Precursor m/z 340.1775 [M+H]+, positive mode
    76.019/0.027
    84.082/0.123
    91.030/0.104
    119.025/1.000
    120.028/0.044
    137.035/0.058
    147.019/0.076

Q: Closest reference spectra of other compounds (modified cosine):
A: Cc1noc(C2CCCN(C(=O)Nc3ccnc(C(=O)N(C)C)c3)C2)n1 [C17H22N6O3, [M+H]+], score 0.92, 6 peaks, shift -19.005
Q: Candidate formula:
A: C18H21N5O2
Q: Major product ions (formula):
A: 147.019 C7H3N2O2+; 119.025 C6H3N2O+; 91.030 C5H3N2+; 84.082 C5H10N+
Q: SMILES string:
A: c1(NC2CCCN(C(=O)Nc3ccc(C(N)=O)nc3)C2)ccccc1
Q: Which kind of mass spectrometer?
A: Bruker timsTOF Pro 2
Q: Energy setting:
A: 60 eV
Q: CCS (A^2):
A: 180.1
